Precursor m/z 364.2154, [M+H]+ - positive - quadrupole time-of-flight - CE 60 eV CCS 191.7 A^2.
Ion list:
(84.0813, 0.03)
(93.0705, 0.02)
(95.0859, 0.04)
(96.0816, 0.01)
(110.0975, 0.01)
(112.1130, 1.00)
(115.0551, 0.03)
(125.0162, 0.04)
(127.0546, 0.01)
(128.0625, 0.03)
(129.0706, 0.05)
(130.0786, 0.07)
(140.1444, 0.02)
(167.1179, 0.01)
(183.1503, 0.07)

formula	C20H30ClN3O
smiles	CN(C)CCC1CCN(C(=O)NC2CC(c3ccccc3Cl)C2)CC1
